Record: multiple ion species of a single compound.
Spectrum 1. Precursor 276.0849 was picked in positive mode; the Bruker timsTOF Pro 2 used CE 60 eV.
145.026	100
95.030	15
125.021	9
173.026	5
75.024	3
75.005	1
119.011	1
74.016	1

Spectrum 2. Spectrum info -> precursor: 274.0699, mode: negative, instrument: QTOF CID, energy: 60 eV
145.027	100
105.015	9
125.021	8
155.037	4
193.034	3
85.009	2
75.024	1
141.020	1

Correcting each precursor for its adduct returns 275.0776 from 276.0849 as [M+H]+; 275.0772 from 274.0699 as [M-H]-.
1. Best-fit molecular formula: C12H12F3NO3
2. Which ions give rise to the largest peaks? from the [M+H]+ precursor, 145.026 C7H4F3+
3. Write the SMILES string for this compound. CC(C(=O)O)N(C)C(=O)c1ccc(C(F)(F)F)cc1
4. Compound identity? 2-{N-methyl-1-[4-(trifluoromethyl)phenyl]formamido}propanoic acid
